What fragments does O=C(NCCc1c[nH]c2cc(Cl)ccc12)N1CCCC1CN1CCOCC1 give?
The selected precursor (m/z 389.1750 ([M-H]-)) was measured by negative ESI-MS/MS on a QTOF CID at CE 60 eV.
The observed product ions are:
<mz>114.033 128.052 128.057 140.050 150.011 162.010 163.018 164.027 176.027 193.053 217.054 219.032</mz>
<intensity>0.08 0.08 0.05 0.04 0.97 0.07 0.19 0.38 1.00 0.24 0.03 0.42</intensity>
<label>"" "C9H6N-" "" "C10H6N-" "C8H5ClN-" "C9H5ClN-" "" "C9H7ClN-" "C10H7ClN-" "C10H10ClN2-" "" "C11H8ClN2O-"</label>
